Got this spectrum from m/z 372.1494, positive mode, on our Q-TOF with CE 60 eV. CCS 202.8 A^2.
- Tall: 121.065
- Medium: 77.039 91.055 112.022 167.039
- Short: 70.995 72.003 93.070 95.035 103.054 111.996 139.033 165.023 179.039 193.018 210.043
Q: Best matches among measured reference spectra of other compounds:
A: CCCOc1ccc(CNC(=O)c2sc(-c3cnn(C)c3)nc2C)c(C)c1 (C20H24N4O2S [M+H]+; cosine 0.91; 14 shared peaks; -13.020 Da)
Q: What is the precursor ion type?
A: [M+H]+
Q: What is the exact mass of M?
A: 371.1416
Q: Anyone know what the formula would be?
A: C18H21N5O2S
Q: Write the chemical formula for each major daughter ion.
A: 210.043 C7H8N5OS+, 193.018 C7H5N4OS+, 167.039 C6H7N4S+, 121.065 C8H9O+, 103.054 C8H7+, 91.055 C7H7+, 77.039 C6H5+
Q: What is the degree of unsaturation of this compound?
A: 11
Q: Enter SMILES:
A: CCCOc1ccc(CNC(=O)c2sc(-c3nnc[nH]3)nc2C)c(C)c1
